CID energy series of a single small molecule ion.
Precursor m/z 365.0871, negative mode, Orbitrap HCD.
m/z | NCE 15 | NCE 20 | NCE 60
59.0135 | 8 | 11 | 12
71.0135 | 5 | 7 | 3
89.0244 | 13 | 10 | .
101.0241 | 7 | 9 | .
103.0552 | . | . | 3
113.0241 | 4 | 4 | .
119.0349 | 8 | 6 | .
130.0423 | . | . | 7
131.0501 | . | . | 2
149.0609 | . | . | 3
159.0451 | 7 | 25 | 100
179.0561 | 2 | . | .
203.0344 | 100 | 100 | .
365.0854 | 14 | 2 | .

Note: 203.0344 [C11H7O4-] is the top peak at low CE, replaced by 159.0451 [C10H7O2-] once the energy is high.
What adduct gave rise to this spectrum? [M-H]-
Which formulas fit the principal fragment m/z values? 203.0344 C11H7O4-, 159.0451 C10H7O2-, 89.0244 C3H5O3-, 59.0135 C2H3O2-
Which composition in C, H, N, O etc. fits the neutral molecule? C17H18O9
Class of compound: Carbohydrates and carbohydrate conjugates
Structure, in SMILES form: O=C(O)C=Cc1ccc2occc2c1OC1OC(CO)C(O)C(O)C1O
